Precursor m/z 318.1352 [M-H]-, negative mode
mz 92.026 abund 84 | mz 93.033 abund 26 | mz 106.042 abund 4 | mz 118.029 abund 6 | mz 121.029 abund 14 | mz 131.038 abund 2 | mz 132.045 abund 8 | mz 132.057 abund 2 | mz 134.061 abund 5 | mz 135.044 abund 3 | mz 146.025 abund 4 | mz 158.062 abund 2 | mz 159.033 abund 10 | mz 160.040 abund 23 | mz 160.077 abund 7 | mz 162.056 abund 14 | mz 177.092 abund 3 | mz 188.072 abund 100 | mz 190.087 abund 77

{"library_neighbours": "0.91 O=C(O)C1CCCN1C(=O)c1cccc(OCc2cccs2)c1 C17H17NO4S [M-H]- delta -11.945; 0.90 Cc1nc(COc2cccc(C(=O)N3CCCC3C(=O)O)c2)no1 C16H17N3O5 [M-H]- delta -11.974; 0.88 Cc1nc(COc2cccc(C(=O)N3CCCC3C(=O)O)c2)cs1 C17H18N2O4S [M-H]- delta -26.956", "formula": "C17H21NO5", "precursor_ion": "C17H20NO5-", "fragments": "190.087 C11H12NO2-; 188.072 C11H10NO2-; 160.040 C9H6NO2-; 93.033 C6H5O-; 92.026 C6H4O-", "smiles": "O=C(O)C1CCCN1C(=O)c1cccc(OCC2CCCO2)c1", "instrument": "Bruker timsTOF Pro 2", "collision_energy": "60 eV", "ccs": "175.0"}
